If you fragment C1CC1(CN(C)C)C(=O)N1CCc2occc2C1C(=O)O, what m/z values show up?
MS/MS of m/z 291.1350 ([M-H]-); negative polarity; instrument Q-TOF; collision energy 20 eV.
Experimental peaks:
major (over 30%) at m/z 202.0876 [C12H12NO2-], 247.1451 [C14H19N2O2-].
moderate (5 to 30%) at m/z 120.0453 [C7H6NO-], 291.1329 [C15H19N2O4-].
minor (up to 5%) at m/z 124.0768 [C7H10NO-], 173.0495 [C10H7NO2-], 174.0566 [C10H8NO2-], 174.0912 [C11H12NO-].
